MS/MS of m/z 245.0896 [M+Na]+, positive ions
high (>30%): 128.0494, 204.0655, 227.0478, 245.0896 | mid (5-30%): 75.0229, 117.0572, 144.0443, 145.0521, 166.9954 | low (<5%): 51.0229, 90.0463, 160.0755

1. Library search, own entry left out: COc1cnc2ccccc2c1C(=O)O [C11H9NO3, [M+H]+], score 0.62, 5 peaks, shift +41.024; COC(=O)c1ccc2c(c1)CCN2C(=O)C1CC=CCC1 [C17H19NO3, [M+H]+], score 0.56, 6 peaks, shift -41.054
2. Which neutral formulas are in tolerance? C11H14N2O3 (-0.3 ppm), C9H16F2N2S (+0.7 ppm), C6H15ClN6O (+3.6 ppm)
3. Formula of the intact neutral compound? C11H14N2O3
4. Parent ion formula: C11H14N2NaO3+
5. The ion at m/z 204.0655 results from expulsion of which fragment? H4NNa
6. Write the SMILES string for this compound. O=C(O)Cn1nc2c(cc1=O)CCCCC2
7. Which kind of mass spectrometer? Orbitrap ID-X, MSn scans merged into one pseudo-MS2
8. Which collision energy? NCE 20/30/40/60 merged
